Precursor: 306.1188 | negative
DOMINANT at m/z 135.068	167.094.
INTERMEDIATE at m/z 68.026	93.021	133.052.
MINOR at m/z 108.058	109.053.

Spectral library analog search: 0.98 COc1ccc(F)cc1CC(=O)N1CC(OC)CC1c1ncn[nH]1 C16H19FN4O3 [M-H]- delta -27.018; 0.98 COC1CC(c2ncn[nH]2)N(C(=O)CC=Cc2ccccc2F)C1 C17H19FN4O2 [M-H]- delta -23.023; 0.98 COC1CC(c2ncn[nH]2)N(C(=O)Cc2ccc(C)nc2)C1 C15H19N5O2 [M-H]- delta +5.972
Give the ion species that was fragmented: [M-H]-
Monoisotopic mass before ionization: 307.1256
Top-ranked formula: C11H16F3N5O2
Major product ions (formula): 167.094 C7H11N4O-, 135.068 C6H7N4-, 133.052 C6H5N4-
Detected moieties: methoxy; urea; pyrrolidine; trifluoromethyl
Give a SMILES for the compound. COC1CC(c2ncn[nH]2)N(C(=O)NC(C)C(F)(F)F)C1
Instrument: Bruker timsTOF Pro 2
Energy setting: 40 eV
CCS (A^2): 163.8
